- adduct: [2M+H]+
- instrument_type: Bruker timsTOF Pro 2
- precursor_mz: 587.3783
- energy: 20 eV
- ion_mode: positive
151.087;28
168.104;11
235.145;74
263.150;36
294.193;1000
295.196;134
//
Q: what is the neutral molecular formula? C14H23N5O2
Which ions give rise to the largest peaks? 294.193 C14H24N5O2+; 263.150 C13H19N4O2+
Determine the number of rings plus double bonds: 6
2D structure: CNC(C)c1cn(CC(=O)N2CCOCC2C2CC2)nn1
